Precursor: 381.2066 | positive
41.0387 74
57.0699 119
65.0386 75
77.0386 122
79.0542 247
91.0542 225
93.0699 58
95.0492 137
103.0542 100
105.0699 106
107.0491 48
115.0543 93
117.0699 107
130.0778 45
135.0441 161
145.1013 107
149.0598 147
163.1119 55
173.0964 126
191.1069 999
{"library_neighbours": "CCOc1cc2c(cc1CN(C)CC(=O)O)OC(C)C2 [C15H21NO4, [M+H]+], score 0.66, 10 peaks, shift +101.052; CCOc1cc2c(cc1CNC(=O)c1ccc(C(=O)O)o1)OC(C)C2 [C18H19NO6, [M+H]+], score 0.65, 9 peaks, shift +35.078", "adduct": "[M+H]+", "candidate_formulas": "C15H30FN4O4P (+1.2 ppm), C24H28O4 (+1.5 ppm), C14H29FN6O3S (-3.3 ppm), C15H33N4O3PS (-4.7 ppm); 29 CHNOPSFCl formulas within 5 ppm", "formula": "C24H28O4", "precursor_ion": "C24H29O4+", "class": "Dihydrofurans / Furanones", "np_class": "Polyketides / Cyclic polyketides", "smiles": "CCCC=C1OC(=O)C2=C1CCC1C3C=C4C(=O)OC(=CCCC)C4(CC3)C21", "name": "Levistilide A", "main_genus": "Ligusticum", "instrument": "Orbitrap ID-X, MSn scans merged into one pseudo-MS2", "collision_energy": "merged NCE 15/20/40/60"}
